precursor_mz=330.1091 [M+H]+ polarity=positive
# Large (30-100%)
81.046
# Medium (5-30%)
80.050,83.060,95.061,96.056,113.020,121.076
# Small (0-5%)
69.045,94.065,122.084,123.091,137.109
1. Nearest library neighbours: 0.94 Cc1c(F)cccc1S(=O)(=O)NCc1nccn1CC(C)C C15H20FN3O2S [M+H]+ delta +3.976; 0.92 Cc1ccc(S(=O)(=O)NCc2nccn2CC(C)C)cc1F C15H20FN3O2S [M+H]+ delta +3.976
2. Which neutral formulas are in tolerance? C9H21ClN5O4P (-0.4 ppm), C14H17F2N3O2S (+2.6 ppm), C15H20ClNO5 (-3.6 ppm), C11H24ClN3O2S2 (+6.0 ppm), C14H14F3N3O3 (+9.4 ppm); 60 CHNOPSFCl formulas within 10 ppm
3. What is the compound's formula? C14H17F2N3O2S
4. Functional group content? sulfonamide; benzene ring; imidazole; aryl fluoride
5. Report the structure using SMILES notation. CC(C)Cn1ccnc1CNS(=O)(=O)c1cc(F)cc(F)c1
6. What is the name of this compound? 3,5-difluoro-N-{[1-(2-methylpropyl)-1H-imidazol-2-yl]methyl}benzene-1-sulfonamide
7. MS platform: Bruker timsTOF Pro 2
8. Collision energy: 60 eV
9. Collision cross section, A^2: 173.4
